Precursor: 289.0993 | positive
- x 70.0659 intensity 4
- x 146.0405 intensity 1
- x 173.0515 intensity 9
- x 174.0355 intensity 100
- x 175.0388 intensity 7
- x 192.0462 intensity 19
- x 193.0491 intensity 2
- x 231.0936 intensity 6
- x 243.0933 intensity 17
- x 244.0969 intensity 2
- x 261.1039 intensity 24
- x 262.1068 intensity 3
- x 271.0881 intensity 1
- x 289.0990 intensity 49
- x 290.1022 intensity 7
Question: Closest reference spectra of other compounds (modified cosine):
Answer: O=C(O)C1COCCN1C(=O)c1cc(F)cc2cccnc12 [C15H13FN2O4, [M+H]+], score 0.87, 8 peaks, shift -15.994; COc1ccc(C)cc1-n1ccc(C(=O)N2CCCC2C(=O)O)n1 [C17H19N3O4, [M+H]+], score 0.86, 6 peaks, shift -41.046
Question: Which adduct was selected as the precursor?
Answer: [M+H]+
Question: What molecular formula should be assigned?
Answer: C15H13FN2O3
Question: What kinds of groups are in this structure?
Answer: lactone; amide; benzene ring; pyridine; aryl fluoride
Question: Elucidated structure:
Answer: c1ccnc2c(C(=O)NC3(C)CCOC3=O)cc(F)cc12
Question: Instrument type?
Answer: Bruker timsTOF Pro 2
Question: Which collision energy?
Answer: 20 eV
Question: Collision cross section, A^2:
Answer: 162.8
